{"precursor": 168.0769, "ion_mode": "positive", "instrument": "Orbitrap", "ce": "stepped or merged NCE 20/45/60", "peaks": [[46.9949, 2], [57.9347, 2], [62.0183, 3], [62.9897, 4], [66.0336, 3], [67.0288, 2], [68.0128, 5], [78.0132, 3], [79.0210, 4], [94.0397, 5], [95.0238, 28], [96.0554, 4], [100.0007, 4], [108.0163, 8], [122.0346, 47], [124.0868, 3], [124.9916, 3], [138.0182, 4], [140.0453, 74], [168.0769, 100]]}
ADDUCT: [M+H]+
NEUTRAL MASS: 167.0695
FRAGMENTS: 140.0453 C5H6N3O2+; 122.0346 C5H4N3O+; 96.0554 C4H6N3+; 95.0238 C4H3N2O+; 94.0397 C4H4N3+
FORMULA: C7H9N3O2
RDBE: 5
GROUPS: carboxylic acid; aniline nitrogen; pyrazole
SMILES: O=C(O)c1cnn2c1NCCC2
NAME: 4H,5H,6H,7H-pyrazolo[1,5-a]pyrimidine-3-carboxylic acid
